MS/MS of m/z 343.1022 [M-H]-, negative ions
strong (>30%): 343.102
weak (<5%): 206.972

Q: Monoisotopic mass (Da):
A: 344.1096
Q: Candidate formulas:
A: C14H15F3N4O3 (-0.4 ppm), C10H14F2N10S (+0.9 ppm), C17H17FN4OS (-3.6 ppm); 43 CHNOPSFCl formulas within 5 ppm
Q: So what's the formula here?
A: C14H15F3N4O3
Q: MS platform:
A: Orbitrap ID-X
Q: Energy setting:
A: NCE 20%
